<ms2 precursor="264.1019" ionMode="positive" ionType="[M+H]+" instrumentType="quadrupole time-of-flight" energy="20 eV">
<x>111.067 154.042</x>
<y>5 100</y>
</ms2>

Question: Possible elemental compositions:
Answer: C8H15FN5O2P (-0.4 ppm), C12H14ClN5 (+3.2 ppm), C11H15F2NO4 (-8.7 ppm), C15H12F3N (+9.3 ppm); 23 CHNOPSFCl formulas within 10 ppm
Question: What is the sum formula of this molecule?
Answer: C12H14ClN5
Question: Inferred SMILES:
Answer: Cc1cccc(Cl)c1NCc1nnnn1C1CC1
Question: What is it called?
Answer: 2-chloro-N-[(1-cyclopropyl-1H-1,2,3,4-tetrazol-5-yl)methyl]-6-methylaniline
